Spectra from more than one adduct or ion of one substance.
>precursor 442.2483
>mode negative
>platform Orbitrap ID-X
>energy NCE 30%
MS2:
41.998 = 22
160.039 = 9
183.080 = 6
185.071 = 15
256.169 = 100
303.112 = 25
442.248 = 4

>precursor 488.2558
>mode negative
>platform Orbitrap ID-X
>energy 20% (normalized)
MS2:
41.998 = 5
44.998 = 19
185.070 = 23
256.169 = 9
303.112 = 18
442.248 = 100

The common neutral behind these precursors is 443.2556 from 442.2483 as [M-H]-; 443.2576 from 488.2558 as [M+HCOO]-.
FORMULA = C28H33N3O2
FRAGMENTS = from the [M-H]- precursor, 303.112 C19H15N2O2-, 256.169 C17H22NO-, 185.071 C11H9N2O-, 160.039 C9H6NO2-, 41.998 CNO-
SMILES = CCCCN1C(=O)c2ccccc2C(C(=O)NCCc2c[nH]c3ccccc23)C12CCCC2
NAME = EiM08-30567
